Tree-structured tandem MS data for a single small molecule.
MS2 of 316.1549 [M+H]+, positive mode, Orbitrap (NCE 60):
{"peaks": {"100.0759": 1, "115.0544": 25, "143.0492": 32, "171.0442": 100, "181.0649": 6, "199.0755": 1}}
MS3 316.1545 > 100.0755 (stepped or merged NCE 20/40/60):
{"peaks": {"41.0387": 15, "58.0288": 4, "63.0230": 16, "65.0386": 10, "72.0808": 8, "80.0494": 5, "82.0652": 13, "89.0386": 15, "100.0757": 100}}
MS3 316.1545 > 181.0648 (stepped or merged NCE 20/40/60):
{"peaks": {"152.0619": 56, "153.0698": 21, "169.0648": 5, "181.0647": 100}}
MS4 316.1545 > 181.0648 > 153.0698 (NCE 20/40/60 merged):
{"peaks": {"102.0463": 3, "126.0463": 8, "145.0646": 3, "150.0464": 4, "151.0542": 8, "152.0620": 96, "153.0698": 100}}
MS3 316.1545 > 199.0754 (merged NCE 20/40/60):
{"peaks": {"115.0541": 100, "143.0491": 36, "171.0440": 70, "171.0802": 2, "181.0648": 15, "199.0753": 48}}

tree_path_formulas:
C18H22NO4+ -(C13H12O3)-> C5H10NO+
C18H22NO4+ -(C5H13NO3)-> C13H9O+ -(CO)-> C12H9+
C18H22NO4+ -(C5H11NO2)-> C13H11O2+
Question: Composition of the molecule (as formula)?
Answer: C18H21NO4
Question: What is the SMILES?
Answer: CCOc1ccc2ccccc2c1C(=O)N1CC(O)CC(O)C1
